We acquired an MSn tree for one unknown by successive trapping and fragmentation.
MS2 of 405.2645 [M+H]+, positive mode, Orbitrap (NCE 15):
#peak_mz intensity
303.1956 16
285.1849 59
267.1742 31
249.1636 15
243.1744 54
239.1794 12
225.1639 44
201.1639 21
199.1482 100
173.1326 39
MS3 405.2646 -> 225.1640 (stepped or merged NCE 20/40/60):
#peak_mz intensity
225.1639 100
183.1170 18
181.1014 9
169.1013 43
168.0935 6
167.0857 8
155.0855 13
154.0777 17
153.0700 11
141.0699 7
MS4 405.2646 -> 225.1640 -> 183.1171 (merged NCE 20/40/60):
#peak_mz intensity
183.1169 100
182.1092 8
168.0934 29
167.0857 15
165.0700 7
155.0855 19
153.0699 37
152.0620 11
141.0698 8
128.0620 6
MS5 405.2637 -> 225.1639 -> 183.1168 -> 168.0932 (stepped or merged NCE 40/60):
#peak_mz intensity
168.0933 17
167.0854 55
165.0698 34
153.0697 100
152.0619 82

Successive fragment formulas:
C24H37O5+ -(C7H16O5)-> C17H21+ -(C3H6)-> C14H15+ -(CH3)-> C13H12+
Formula	C24H36O5
Class	Organoheterocyclic compounds > Lactones > Delta valerolactones
Name	lovastatin
Smiles	CCC(C)C(=O)OC1CC(C)C=C2C=CC(C)C(CCC3CC(O)CC(=O)O3)C21
